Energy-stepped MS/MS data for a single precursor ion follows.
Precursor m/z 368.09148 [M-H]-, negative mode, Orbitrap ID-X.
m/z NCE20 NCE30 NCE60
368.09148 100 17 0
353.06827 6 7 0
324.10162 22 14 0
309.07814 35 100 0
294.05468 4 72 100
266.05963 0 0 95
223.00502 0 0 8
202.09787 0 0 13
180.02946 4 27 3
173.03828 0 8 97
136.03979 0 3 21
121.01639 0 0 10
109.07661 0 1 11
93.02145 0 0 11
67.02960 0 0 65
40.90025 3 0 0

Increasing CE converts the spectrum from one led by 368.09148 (C15H18N3O6S-) to one led by 294.05468 (C12H12N3O4S-).
{"fragments": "324.10162 C14H18N3O4S-; 294.05468 C12H12N3O4S-; 266.05963 C11H12N3O3S-; 180.02946 C8H6NO4-; 173.03828 C6H9N2O2S-; 136.03979 C7H6NO2-; 109.07661 C6H9N2-; 67.02960 C3H3N2-", "formula": "C15H19N3O6S", "smiles": "COc1cc(C(=O)O)cc(NS(=O)(=O)c2cnn(C(C)C)c2)c1OC"}
